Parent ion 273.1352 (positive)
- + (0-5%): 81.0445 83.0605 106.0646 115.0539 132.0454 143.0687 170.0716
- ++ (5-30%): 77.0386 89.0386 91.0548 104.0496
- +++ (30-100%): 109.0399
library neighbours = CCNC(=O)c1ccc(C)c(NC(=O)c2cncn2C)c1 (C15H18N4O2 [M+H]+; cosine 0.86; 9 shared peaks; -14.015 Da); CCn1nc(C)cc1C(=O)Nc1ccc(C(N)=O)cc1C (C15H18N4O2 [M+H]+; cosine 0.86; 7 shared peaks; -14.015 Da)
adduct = [M+H]+
formula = C14H16N4O2
fragments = 109.0399 C5H5N2O+, 104.0496 C7H6N+, 77.0386 C6H5+
groups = amide; benzene ring; pyrazole
smiles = c1(C(=O)NC)ccc(C)c(NC(=O)c2ccnn2C)c1
instrument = Bruker timsTOF Pro 2
collision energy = 60 eV
ccs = 166.3
